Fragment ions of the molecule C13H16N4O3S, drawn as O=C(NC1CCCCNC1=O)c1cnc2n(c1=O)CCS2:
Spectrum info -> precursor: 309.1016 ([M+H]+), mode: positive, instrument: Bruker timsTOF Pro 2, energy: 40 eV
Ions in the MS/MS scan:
strong, over 30% at m/z 181.007 [C7H5N2O2S+].
medium, 5 to 30% at m/z 84.081 [C5H10N+], 113.017 [C4H5N2S+], 180.023 [C7H6N3OS+], 183.003.
weak, up to 5% at m/z 86.006.
Collision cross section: 168.3
